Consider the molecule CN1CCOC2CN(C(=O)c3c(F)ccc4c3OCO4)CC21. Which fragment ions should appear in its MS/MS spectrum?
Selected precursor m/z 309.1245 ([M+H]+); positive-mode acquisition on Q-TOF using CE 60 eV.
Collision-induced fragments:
strong (>30%): 83.0298 [C5H4F+] 139.0200 [C7H4FO2+] 167.0151 [C8H4FO3+]
medium (5-30%): 81.0140 [C5H2F+] 109.0093 [C6H2FO+] 137.0041 [C7H2FO2+]
weak (<5%): 95.0297 [C6H4F+] 111.0253 [C6H4FO+]
CCS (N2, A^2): 171.2
